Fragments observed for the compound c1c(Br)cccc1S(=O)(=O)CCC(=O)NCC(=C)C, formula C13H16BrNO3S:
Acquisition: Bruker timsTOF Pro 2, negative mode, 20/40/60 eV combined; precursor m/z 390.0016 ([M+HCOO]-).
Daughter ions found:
78.919,28 [Br-] | 154.951,12 [C6H4Br-] | 218.912,100 [C6H4BrO2S-] | 343.997,28 [C13H15BrNO3S-]
